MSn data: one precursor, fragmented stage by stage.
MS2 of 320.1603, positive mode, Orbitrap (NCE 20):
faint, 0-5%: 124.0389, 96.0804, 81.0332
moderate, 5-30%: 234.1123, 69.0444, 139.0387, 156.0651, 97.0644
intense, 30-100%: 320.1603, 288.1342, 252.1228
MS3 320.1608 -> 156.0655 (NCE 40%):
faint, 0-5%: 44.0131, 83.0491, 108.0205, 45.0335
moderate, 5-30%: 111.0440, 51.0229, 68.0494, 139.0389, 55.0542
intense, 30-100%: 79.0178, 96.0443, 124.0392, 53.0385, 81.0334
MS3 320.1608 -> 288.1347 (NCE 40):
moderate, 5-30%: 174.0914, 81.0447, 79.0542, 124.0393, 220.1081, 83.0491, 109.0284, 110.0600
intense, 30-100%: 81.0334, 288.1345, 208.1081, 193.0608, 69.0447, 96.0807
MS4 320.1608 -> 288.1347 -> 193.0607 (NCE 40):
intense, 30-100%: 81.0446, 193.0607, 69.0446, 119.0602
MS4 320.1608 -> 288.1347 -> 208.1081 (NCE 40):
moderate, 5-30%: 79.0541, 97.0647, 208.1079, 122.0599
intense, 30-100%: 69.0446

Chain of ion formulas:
C16H22N3O4+ -(C9H12N2O)-> C7H10NO3+
C16H22N3O4+ -(CH4O)-> C15H18N3O3+ -(C5H4O)-> C10H14N3O2+
{"adduct": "[M+H]+", "formula": "C16H21N3O4", "smiles": "COCc1ccc(C(=O)NC2CC(Cn3ccnc3)CC2O)o1"}
